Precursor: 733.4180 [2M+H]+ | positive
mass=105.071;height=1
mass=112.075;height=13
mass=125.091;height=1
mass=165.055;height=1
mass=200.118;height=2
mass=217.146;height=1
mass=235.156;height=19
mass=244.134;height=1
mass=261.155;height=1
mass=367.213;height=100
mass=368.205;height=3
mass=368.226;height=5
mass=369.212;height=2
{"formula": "C21H26N4O2", "groups": "amide, benzene ring, piperidine, pyrazole", "smiles": "O=C(CCc1ccccc1)N1CCC(C(=O)N2CCc3[nH]ncc3C2)CC1", "name": "3-phenyl-1-(4-{1H,4H,5H,6H,7H-pyrazolo[4,3-c]pyridine-5-carbonyl}piperidin-1-yl)propan-1-one", "instrument": "Bruker timsTOF Pro 2", "collision_energy": "20/40/60 eV combined", "ccs": "269.6"}
